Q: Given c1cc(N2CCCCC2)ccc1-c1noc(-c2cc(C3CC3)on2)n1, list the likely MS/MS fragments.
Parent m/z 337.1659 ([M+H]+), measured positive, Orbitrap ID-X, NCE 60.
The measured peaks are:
mz,intensity,formula
41.039,110,C3H5+
53.039,155,C4H5+
69.033,138,
69.070,121,C5H9+
80.049,222,C5H6N+
131.060,989,
144.056,137,C8H6N3+
146.071,180,C8H8N3+
147.055,999,C8H7N2O+
154.050,473,
187.123,107,
281.103,512,C15H13N4O2+
